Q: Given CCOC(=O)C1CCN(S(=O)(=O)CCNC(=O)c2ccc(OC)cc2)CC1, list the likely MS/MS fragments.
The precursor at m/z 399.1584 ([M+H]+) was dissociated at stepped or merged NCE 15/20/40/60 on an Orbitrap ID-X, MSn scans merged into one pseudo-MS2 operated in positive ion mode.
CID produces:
major: 84.0806, 112.0755, 135.0439, 158.1175, 242.0483. moderate: 42.0339, 51.0230, 55.0542, 56.0494, 64.0307, 77.0385, 92.0256, 94.0650, 95.0491, 125.0596. minor: 63.0229, 67.0541, 105.0446, 130.0861, 178.0862.
